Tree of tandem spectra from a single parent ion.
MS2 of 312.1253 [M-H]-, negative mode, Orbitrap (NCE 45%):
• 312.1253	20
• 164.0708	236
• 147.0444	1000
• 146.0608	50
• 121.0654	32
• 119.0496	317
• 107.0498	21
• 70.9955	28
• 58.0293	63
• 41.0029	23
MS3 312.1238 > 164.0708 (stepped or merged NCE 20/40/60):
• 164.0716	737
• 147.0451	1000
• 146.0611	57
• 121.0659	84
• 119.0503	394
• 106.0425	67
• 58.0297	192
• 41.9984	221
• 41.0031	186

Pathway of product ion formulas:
C18H18NO4- -(C9H8O2)-> C9H10NO2-
What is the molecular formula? C18H19NO4. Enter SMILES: O=C(NCCc1ccc2c(c1)OCO2)c1ccccc1CCO.
